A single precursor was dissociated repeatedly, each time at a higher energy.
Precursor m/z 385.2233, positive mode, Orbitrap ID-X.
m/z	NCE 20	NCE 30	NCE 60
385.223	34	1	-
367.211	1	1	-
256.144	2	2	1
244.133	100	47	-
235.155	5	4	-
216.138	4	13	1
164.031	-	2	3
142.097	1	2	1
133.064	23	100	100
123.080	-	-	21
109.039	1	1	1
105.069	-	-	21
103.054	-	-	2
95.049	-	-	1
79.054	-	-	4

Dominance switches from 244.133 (C15H18NO2+) to 133.064 (C9H9O+) across the collision energy range.
{"adduct": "[M+H]+", "formula": "C21H28N4O3", "smiles": "COCCn1ccc(NC(=O)C2CCCN(C(=O)c3cc(C)cc(C)c3)C2)n1"}
